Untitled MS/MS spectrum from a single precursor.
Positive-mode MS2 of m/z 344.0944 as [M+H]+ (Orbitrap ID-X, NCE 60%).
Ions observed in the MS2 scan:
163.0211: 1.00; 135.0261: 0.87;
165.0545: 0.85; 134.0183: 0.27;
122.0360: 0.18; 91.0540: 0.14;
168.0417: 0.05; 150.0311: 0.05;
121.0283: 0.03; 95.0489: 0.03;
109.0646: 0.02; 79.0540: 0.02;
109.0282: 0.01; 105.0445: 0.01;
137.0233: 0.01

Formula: C18H17NO4S. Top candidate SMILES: COc1cccc(C(=O)NCc2cc(-c3ccoc3)cs2)c1OC.
